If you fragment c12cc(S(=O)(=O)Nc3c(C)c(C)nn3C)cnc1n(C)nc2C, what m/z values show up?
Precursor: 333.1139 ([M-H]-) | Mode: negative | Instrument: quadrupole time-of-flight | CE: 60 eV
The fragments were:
(63.962,3)[O2S-]  (109.064,17)  (124.088,20)[C6H10N3-]  (131.048,3)  (146.072,100)[C8H8N3-]  (147.044,8)  (253.120,6)
CCS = 176.7
